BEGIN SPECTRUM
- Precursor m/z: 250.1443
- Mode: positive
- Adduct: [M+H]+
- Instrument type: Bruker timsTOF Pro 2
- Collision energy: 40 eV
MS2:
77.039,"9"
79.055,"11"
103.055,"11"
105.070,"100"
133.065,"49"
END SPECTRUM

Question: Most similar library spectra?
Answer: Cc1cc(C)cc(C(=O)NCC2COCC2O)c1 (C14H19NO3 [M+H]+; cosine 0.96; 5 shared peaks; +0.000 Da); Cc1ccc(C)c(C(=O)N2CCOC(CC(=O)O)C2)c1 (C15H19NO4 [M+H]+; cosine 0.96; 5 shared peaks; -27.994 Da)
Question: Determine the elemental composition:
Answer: C14H19NO3
Question: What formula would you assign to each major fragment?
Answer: 133.065 C9H9O+, 105.070 C8H9+, 103.055 C8H7+, 77.039 C6H5+
Question: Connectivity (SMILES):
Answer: Cc1cccc(C)c1C(=O)NCC(C)CC(=O)O
